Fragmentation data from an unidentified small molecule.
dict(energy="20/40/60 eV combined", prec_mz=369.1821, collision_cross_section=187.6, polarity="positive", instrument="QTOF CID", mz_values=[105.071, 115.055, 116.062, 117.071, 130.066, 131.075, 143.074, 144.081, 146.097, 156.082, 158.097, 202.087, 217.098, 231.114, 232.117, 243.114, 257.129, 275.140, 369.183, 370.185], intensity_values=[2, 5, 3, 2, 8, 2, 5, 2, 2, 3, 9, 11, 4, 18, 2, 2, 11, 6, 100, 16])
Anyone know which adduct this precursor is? [M+H]+. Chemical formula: C21H24N2O4. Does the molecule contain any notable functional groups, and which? alcohol, tertiary amine, carbamate, benzene ring. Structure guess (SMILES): C1(=O)OCCN1c1cccc2c1CCN(CC(O)COc1ccccc1)C2.
